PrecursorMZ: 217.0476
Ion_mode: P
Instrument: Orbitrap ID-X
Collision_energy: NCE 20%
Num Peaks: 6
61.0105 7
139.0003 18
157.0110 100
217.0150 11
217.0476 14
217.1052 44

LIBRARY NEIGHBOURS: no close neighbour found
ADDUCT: [M+Na]+
NEUTRAL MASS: 194.0579
CANDIDATE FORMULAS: C10H10O4 (+2.4 ppm), C7H11FO5 (-3.5 ppm), C8H12F2OS (+3.5 ppm), C11H6N4 (-4.5 ppm)
FORMULA: C10H10O4
CLASS: Organoheterocyclic compounds > Isocoumarans > Isobenzofuranones
SMILES: COc1ccc2c(c1OC)C(=O)OC2
NAME: Meconin
